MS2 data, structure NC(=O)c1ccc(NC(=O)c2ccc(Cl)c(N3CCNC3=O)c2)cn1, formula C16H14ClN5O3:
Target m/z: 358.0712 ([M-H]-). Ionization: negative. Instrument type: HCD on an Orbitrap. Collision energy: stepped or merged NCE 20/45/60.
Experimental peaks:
(358.0709 100) (C16H13ClN5O3-) / (41.9981 19) (CNO-) / (272.0589 16) (C14H11ClN3O-) / (315.0650 12) (C15H12ClN4O2-) / (119.0245 12) (C6H3N2O-) / (159.0557 7) (C9H7N2O-) / (152.0266 5) (C8H7ClN-) / (136.0510 3) (C6H6N3O-) / (93.0453 3) (C5H5N2-) / (162.0303 2) (C7H4N3O2-)
